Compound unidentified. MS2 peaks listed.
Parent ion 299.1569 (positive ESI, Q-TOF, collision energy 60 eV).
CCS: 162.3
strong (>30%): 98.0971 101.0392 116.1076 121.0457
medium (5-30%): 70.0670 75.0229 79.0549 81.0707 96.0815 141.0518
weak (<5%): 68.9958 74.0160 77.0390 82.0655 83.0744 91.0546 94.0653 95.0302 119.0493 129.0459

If [M+H]+ is correct, the neutral compound is 299.1569 - 1.0073 = 298.1496 Da.
formula_candidates=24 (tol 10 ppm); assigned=C15H20F2N2O2; error=+1.1 ppm; rdbe=6
The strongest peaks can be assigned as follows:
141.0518 C8H7F2+, loss of C7H14N2O2
116.1076 C6H14NO+, loss of C9H7F2NO
98.0971 C6H12N+, loss of C9H9F2NO2
96.0815 C6H10N+, loss of C9H11F2NO2
81.0707 C6H9+, loss of C9H12F2N2O2
75.0229 C6H3+, loss of C9H18F2N2O2
70.0670 C4H8N+, loss of C11H13F2NO2
Hit: N-[2-(2,5-difluorophenyl)ethyl]-3-(hydroxymethyl)piperidine-1-carboxamide, C15H20F2N2O2, C(Cc1cc(F)ccc1F)NC(=O)N1CCCC(CO)C1
